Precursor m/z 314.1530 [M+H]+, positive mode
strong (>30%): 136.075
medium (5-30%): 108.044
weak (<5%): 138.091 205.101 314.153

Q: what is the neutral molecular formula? C14H23N3O3S
Fragment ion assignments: 136.075 C8H10NO+, 108.044 C6H6NO+
Which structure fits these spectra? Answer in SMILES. CCOc1ccc(CN2CCN(S(=O)(=O)CC)CC2)cn1
Compound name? 1-(ETHANESULFONYL)-4-[(6-ETHOXYPYRIDIN-3-YL)METHYL]PIPERAZINE
MS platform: Orbitrap ID-X
CE: 20% (normalized)
